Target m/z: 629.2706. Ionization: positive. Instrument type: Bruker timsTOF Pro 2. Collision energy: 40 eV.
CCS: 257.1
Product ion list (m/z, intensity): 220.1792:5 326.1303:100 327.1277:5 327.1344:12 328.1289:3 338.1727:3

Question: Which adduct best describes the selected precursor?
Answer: [2M+Na]+
Question: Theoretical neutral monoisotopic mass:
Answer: 303.1405
Question: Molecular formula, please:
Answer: C16H21N3OS
Question: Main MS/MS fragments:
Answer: 326.1303 C16H21N3NaOS+
